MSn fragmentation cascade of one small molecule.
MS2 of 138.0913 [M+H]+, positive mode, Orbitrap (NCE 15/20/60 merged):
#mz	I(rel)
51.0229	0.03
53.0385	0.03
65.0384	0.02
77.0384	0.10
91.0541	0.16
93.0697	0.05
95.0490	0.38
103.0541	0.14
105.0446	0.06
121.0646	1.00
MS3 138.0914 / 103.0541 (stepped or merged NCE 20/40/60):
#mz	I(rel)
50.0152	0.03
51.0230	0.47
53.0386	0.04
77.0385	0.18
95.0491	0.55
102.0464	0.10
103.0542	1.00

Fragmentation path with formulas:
C8H12NO+, minus H5NO gives C8H7+
formula: C8H11NO
class: Benzene and substituted derivatives / Phenethylamines
np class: Alkaloids; Tyrosine alkaloids
name: tyramine
smiles: NCCc1ccc(O)cc1
